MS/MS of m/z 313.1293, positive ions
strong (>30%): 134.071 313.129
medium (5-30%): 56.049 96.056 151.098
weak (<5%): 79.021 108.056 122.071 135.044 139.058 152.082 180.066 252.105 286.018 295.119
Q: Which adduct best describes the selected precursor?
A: [M+H]+
Q: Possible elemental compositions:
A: C14H18F2N4S (0.0 ppm), C16H16N4O3 (-0.7 ppm), C13H17FN4O4 (-4.4 ppm); 23 CHNOPSFCl formulas within 5 ppm
Q: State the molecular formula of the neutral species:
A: C16H16N4O3
Q: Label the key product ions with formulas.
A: 151.098 C7H11N4+; 134.071 C7H8N3+; 96.056 C4H6N3+
Q: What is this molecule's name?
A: 2-(2H-1,3-benzodioxol-5-yl)-1-{3-[(pyrimidin-4-yl)amino]azetidin-1-yl}ethan-1-one
Q: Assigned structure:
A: O=C(Cc1ccc2c(c1)OCO2)N1CC(Nc2ccncn2)C1
Q: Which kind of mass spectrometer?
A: Orbitrap ID-X
Q: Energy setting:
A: 20% (normalized)
